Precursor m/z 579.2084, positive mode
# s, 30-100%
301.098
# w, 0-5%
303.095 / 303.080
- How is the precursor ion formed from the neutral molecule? [2M+Na]+
- Predicted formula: C14H18N2O2S
- Key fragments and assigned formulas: 301.098 C14H18N2NaO2S+
- Which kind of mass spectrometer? Bruker timsTOF Pro 2
- Collision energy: 40 eV
- Collision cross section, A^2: 236.9
